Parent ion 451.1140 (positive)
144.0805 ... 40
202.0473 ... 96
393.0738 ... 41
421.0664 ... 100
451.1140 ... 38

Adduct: [M+Na]+
Candidate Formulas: C21H21ClN4O4 (-0.8 ppm), C13H21N10O3PS (-2.0 ppm), C14H18ClF5N8 (-3.6 ppm); 124 CHNOPSFCl formulas within 5 ppm
Formula: C21H21ClN4O4
Rdbe: 13
Smiles: COc1ccc(C=NNC(=O)c2ccn(Cc3ccc(Cl)cc3)n2)c(OC)c1OC
Instrument: Orbitrap ID-X
Collision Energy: 45% (normalized)
